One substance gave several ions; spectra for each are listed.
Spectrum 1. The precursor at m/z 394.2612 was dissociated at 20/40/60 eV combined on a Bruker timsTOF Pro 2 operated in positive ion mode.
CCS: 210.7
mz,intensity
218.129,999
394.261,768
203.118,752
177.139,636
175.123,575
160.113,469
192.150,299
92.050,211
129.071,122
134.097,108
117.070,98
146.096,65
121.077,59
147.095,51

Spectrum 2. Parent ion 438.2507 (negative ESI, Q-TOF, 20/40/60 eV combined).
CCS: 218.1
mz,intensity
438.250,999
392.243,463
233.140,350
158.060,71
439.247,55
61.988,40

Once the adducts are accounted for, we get 393.2539 from 394.2612 as [M+H]+; 393.2525 from 438.2507 as [M+HCOO]-.
FORMULA: C23H31N5O
FRAGMENTS: from the [M+H]+ precursor, 218.129 C12H16N3O+, 203.118 C12H15N2O+, 177.139 C11H17N2+, 175.123 C11H15N2+, 160.113 C11H14N+
SMILES: CN1CCC(NC(=O)NC2CCN(Cc3ccncc3)CC2)C1c1ccccc1
NAME: 3-(1-methyl-2-phenylpyrrolidin-3-yl)-1-{1-[(pyridin-4-yl)methyl]piperidin-4-yl}urea
